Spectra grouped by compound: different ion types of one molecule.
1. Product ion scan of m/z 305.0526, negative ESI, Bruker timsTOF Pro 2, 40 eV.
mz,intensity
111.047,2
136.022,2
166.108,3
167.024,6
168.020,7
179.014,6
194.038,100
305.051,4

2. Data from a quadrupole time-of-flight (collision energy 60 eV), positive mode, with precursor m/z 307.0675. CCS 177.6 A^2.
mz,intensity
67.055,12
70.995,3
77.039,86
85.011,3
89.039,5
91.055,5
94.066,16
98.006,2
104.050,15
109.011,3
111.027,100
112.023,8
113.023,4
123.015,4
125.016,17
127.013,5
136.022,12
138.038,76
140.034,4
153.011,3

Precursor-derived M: 306.0599 from 305.0526 as [M-H]-; 306.0602 from 307.0675 as [M+H]+.
Based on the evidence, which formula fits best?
C15H15ClN2OS
Base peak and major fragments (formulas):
from the [M+H]+ precursor, 138.038 C7H8NS+; 125.016 C5H5N2S+; 111.027 C6H7S+; 104.050 C7H6N+; 77.039 C6H5+
Inferred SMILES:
c1(C)cc(Cl)cc(C(=O)NC2CCc3ncsc3C2)c1
